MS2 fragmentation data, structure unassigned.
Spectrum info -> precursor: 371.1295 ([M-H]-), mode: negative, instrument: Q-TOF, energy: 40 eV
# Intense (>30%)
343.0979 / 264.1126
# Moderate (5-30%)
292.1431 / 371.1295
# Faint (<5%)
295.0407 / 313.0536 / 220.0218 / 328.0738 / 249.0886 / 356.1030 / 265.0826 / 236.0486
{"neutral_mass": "372.1368", "precursor_ion": "C17H19N6O2S-", "neutral_losses": "C2H4 (ethylene) to 343.0979", "formula": "C17H20N6O2S", "rdbe": "11", "smiles": "Cn1c(CNc2ncnc3ccc(S(C)(=O)=O)cc23)nnc1C1CCC1"}
